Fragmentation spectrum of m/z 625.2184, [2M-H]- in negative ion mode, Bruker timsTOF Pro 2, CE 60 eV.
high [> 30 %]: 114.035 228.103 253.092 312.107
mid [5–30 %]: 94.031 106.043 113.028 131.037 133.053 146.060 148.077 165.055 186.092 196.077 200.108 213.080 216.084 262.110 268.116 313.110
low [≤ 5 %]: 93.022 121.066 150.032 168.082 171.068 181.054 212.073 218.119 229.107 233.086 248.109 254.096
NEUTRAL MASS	313.1126
FORMULA	C15H17F2NO4
PRECURSOR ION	C30H33F4N2O8-
SMILES	COc1cc(C(=O)O)ccc1CCNC(=O)C1(C)CC1(F)F
